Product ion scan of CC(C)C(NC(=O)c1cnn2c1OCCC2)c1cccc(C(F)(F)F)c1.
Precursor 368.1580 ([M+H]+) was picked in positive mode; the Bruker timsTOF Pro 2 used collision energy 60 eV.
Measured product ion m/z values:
- tall, above 30% of base peak: 123.0201 [C5H3N2O2+], 159.0425 [C8H6F3+]
- medium, 5-30%: 109.0457, 111.0197 [C4H3N2O2+], 151.0508 [C7H7N2O2+]
- short, below 5%: 119.0300, 133.0459, 139.0361, 153.0518
Collision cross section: 185.8
